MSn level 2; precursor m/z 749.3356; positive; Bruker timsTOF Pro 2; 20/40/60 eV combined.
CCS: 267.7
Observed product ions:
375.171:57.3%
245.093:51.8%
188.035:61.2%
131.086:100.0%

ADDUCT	[2M+H]+
FORMULA	C23H22N2O3
SMILES	C1(=O)c2ccc(C(=O)N(C3CC3)C3CCCc4ccccc43)cc2C(=O)N1C
NAME	N-cyclopropyl-2-methyl-1,3-dioxo-N-(1,2,3,4-tetrahydronaphthalen-1-yl)-2,3-dihydro-1H-isoindole-5-carboxamide
